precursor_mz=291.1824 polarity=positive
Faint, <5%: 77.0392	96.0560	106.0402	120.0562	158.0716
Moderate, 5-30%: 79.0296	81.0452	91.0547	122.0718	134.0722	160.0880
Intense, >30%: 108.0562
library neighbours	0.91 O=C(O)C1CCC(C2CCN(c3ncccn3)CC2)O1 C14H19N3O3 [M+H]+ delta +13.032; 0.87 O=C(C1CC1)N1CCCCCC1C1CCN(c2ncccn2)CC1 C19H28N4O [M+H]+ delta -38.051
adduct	[M+H]+
formula	C15H22N4O2
precursor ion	C15H23N4O2+
fragments	160.0880 C9H10N3+, 108.0562 C5H6N3+, 79.0296 C4H3N2+
smiles	NC(=O)C1CCOC1CC1CCN(c2ncccn2)CC1
instrument	Bruker timsTOF Pro 2
collision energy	60 eV
ccs	160.6
